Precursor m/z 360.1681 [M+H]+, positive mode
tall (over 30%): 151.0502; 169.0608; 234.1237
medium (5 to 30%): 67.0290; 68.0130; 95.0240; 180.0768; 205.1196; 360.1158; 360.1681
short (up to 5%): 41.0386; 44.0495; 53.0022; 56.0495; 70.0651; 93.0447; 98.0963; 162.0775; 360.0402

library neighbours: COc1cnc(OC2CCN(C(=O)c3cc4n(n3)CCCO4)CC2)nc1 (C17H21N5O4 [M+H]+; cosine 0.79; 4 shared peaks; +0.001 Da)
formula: C17H21N5O4
fragments: 234.1237 C12H16N3O2+, 151.0502 C7H7N2O2+, 95.0240 C4H3N2O+, 68.0130 C3H2NO+, 67.0290 C3H3N2+
smiles: COc1cncc(OC2CCCN(C(=O)c3cc4n(n3)CCCO4)C2)n1
instrument: Orbitrap ID-X, MSn scans merged into one pseudo-MS2
collision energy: stepped or merged NCE 20/30/40/60
